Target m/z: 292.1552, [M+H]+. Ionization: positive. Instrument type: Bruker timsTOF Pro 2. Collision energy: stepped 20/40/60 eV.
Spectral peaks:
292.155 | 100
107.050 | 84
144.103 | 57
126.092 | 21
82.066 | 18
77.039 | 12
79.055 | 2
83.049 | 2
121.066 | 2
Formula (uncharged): C16H21NO4. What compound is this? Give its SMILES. O=C(O)CC1CCN(C(=O)CCc2ccc(O)cc2)CC1. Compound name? 2-{1-[3-(4-hydroxyphenyl)propanoyl]piperidin-4-yl}acetic acid.
